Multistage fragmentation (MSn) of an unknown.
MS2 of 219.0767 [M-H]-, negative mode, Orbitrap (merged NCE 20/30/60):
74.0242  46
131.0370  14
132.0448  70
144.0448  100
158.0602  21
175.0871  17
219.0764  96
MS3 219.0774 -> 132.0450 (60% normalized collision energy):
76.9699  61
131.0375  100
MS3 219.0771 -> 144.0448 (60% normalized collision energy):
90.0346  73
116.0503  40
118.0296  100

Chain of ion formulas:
C11H11N2O3- -(C3H5NO2)-> C8H6NO-
C11H11N2O3- -(C2H5NO2)-> C9H6NO-
formula	C11H12N2O3
class	Organoheterocyclic compounds > Indoles and derivatives > Tryptamines and derivatives
smiles	NC(Cc1c[nH]c2ccc(O)cc12)C(=O)O
name	5-hydroxy-L-tryptophan
